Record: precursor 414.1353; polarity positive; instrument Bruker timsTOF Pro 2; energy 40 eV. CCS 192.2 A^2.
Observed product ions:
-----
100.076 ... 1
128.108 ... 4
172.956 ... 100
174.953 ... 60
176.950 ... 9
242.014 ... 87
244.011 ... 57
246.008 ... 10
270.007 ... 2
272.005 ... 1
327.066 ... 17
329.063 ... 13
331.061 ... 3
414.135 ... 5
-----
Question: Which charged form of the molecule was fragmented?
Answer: [M+H]+
Question: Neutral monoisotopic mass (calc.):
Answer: 413.1273
Question: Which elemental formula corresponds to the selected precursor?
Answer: C19H26Cl2N3O3+
Question: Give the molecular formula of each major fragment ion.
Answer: 327.066 C15H17Cl2N2O2+, 242.014 C11H10Cl2NO+, 172.956 C7H3Cl2O+
Question: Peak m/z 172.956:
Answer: C7H3Cl2O+
Question: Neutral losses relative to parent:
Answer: C4H9NO (morpholine) to 327.066
Question: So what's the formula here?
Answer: C19H25Cl2N3O3
Question: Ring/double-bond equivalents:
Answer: 8
Question: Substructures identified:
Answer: amide, tertiary amine, benzene ring, morpholine, pyrrolidine, aryl chloride
Question: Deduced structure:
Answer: O=C(NCCCN1CCOCC1)C1CCCN1C(=O)c1cc(Cl)ccc1Cl
